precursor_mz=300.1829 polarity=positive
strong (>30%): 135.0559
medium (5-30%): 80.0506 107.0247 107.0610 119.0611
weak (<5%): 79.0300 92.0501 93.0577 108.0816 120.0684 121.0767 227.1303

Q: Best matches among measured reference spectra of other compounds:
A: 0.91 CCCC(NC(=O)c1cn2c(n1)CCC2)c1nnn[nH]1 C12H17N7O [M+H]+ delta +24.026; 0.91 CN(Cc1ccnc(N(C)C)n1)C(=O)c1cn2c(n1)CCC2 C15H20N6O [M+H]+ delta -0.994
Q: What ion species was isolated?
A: [M+H]+
Q: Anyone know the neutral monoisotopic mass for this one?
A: 299.1746
Q: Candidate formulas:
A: C8H23ClFN9 (+2.4 ppm), C16H21N5O (+3.4 ppm), C13H25N5OS (-7.9 ppm); 15 CHNOPSFCl formulas within 10 ppm
Q: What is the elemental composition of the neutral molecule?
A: C16H21N5O
Q: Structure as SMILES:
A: CC(C)c1ncc(CN(C)C(=O)c2cn3c(n2)CCC3)cn1
Q: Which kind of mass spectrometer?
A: Bruker timsTOF Pro 2
Q: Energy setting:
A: 60 eV
Q: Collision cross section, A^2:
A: 181.4
